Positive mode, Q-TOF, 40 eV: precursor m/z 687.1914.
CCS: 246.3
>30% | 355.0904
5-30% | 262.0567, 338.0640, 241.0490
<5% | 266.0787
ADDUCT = [2M+Na]+
FORMULA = C16H16N2O6
GROUPS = carboxylic acid; amide; benzene ring; furan
SMILES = NC(=O)CC(NC(=O)c1ccc(COc2ccccc2)o1)C(=O)O
